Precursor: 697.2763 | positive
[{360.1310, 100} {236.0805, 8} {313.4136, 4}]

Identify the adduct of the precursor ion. [2M+Na]+. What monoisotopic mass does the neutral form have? 337.1426. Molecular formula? C19H19N3O3. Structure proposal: COc1ccc(OCC(=O)Nc2cccc(-c3nccn3C)c2)cc1. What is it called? 2-(4-methoxyphenoxy)-N-[3-(1-methyl-1H-imidazol-2-yl)phenyl]acetamide. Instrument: Bruker timsTOF Pro 2. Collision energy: 40 eV. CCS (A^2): 265.8.
